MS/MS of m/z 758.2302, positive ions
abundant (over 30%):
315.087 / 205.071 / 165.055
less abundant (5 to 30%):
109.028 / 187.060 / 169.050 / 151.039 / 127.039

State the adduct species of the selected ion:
[M+H]+
What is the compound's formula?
C36H39NO17
Which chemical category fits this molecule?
Tannins / Hydrolyzable tannins
What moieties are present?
carboxylic acid; ester; amide; phenol; alcohol; methoxy; glycoside
Compound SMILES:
COc1cc(C)c(C(=O)Oc2cc(C)c(C(=O)Oc3cc(C)c(C(=O)NC(C)C(=O)O)c(O)c3)c(OC3OC(CO)C(O)C(O)C3OC(C)=O)c2)c(O)c1
Exam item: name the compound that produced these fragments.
Amidepsine I
Instrument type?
Orbitrap ID-X
Energy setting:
15% (normalized)
